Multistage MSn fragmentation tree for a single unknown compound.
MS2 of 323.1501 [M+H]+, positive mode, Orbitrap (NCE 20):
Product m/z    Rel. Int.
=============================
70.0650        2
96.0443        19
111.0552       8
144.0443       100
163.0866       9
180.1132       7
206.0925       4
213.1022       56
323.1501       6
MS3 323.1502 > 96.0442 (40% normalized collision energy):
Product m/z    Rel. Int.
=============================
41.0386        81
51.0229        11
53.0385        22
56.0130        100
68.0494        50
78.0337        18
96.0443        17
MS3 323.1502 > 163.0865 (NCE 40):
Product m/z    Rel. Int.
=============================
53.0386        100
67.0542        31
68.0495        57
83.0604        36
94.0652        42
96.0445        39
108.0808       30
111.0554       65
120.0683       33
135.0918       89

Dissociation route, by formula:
C18H19N4O2+ -(C13H13N3O)-> C5H6NO+
C18H19N4O2+ -(C9H8N2O)-> C9H11N2O+
Write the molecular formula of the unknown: C18H18N4O2. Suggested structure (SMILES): Cc1ccc(OC2CCN(C(=O)c3cc4ccccc4[nH]3)C2)nn1.
